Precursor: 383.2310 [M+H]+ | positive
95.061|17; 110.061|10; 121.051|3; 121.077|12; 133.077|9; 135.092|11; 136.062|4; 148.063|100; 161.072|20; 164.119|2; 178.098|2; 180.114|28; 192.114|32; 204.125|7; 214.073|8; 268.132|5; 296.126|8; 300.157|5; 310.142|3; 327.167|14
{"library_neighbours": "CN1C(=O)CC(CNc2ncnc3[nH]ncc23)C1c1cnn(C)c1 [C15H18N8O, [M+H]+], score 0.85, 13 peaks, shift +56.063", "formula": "C19H26N8O", "fragments": "327.167 C15H19N8O+; 192.114 C10H14N3O+; 180.114 C9H14N3O+; 161.072 C9H9N2O+; 148.063 C6H6N5+; 135.092 C8H11N2+; 121.077 C7H9N2+; 95.061 C5H7N2+", "smiles": "CN1C(=O)CC(CNc2ncnc3c2cnn3C(C)(C)C)C1c1cnn(C)c1", "instrument": "Bruker timsTOF Pro 2", "collision_energy": "40 eV", "ccs": "200.2"}
